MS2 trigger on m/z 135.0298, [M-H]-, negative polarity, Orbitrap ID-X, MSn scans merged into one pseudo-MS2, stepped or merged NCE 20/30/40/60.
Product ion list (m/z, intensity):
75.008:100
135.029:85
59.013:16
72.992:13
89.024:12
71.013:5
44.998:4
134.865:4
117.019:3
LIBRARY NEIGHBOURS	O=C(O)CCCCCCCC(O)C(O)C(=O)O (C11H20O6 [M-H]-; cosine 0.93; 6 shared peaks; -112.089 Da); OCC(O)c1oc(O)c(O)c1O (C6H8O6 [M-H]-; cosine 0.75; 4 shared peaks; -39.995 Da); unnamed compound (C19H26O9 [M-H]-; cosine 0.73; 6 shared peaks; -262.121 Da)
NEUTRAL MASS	136.0372
CANDIDATE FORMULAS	C4H8O5 (-0.7 ppm)
FORMULA	C4H8O5
PRECURSOR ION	C4H7O5-
FRAGMENTS	75.008 C2H3O3-; 72.992 C2HO3-; 59.013 C2H3O2-
CLASS	Organic oxygen compounds > Organooxygen compounds
SMILES	O=C(O)C(O)C(O)CO
NAME	L-threonic acid
REPORTED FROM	Arabidopsis thaliana, Solanum lycopersicum, Homo sapiens and others
